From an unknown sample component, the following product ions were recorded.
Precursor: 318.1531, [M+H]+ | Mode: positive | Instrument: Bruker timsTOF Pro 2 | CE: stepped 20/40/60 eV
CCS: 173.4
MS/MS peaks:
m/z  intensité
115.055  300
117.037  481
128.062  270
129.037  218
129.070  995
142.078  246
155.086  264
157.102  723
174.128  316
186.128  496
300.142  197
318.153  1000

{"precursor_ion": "C18H24NO2S+", "formula": "C18H23NO2S", "name": "N-({1H,1aH,2H,3H,7bH-cyclopropa[a]naphthalen-1-yl}methyl)-4-hydroxythiane-4-carboxamide", "smiles": "O=C(NCC1C2CCc3ccccc3C21)C1(O)CCSCC1"}
